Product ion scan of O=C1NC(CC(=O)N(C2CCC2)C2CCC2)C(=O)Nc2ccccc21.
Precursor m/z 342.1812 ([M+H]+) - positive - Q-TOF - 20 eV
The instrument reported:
mz,intensity,formula
120.045,30,C7H6NO+
126.128,472,C8H16N+
147.056,92,C8H7N2O+
168.139,173,C10H18NO+
175.051,235,C9H7N2O2+
189.067,40,C10H9N2O2+
206.118,57,C12H16NO2+
217.062,999,C11H9N2O3+
271.108,35,C15H15N2O3+
288.135,63,C15H18N3O3+
342.182,115,C19H24N3O3+
